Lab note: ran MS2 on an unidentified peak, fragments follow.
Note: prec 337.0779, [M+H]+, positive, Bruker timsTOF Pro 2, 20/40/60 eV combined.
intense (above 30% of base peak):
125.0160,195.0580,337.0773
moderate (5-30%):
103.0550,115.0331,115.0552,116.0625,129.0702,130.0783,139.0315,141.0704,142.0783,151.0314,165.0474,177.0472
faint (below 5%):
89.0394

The [M+H]+ assignment implies a neutral mass of 337.0779 - 1.0073 = 336.0706 Da.
There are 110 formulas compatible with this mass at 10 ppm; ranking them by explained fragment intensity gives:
C9H8F4N8O2 0.0 ppm, 100%
C19H10F2N2O2 -1.2 ppm, 100%
C16H17ClN2O2S +2.1 ppm, 100%
Fragment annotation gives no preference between C16H17ClN2O2S and C9H8F4N8O2; C16H17ClN2O2S is the formula (+2.1 ppm, RDBE 9).
Assigned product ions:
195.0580 C9H11N2OS+, loss of C7H7ClO
151.0314 C9H8Cl+, loss of C7H10N2O2S
142.0783 C11H10+, loss of C5H8ClN2O2S
139.0315 C8H8Cl+, loss of C8H10N2O2S
125.0160 C7H6Cl+, loss of C9H12N2O2S; chlorobenzyl
Output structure Cc1cnc(NC(=O)C2(c3ccccc3Cl)CCOCC2)s1, formula C16H17ClN2O2S.
